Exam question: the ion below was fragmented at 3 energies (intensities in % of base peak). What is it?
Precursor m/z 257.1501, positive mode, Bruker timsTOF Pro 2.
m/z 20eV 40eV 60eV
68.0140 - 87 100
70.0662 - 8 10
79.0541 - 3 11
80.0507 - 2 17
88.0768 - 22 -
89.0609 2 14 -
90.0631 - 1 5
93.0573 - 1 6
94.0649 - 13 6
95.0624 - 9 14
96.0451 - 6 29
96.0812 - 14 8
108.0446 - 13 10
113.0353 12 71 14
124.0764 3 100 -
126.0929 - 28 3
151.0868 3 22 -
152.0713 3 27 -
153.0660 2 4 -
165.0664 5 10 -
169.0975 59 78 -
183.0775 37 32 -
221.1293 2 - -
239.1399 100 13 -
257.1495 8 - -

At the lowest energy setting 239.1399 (C12H19N2O3+) is the base peak; at the highest, 68.0140 (C3H2NO+) is.
adduct	[M+H]+
fragments	239.1399 C12H19N2O3+, 183.0775 C8H11N2O3+, 169.0975 C8H13N2O2+, 165.0664 C8H9N2O2+, 152.0713 C8H10NO2+, 151.0868 C8H11N2O+, 126.0929 C7H12NO+, 124.0764 C7H10NO+
formula	C12H20N2O4
smiles	CCC(C)c1cc(C(=O)NC(C)(CO)CO)on1
name	3-(butan-2-yl)-N-(1,3-dihydroxy-2-methylpropan-2-yl)-1,2-oxazole-5-carboxamide
